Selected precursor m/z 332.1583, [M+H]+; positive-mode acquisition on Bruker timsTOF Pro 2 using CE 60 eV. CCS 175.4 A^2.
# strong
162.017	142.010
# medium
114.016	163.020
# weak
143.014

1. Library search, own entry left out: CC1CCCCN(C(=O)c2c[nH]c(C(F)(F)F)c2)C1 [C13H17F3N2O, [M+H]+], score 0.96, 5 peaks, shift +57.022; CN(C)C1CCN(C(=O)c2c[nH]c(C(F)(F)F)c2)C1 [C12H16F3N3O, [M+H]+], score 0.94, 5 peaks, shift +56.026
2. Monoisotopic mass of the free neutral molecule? 331.1508
3. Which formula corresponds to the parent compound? C15H20F3N3O2
4. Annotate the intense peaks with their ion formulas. 162.017 C6H3F3NO+; 142.010 C6H2F2NO+
5. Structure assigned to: 3-(2-methylpropyl)-4-[5-(trifluoromethyl)-1H-pyrrole-3-carbonyl]-1,4-diazepan-2-one
6. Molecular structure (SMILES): CC(C)CC1C(=O)NCCCN1C(=O)c1c[nH]c(C(F)(F)F)c1
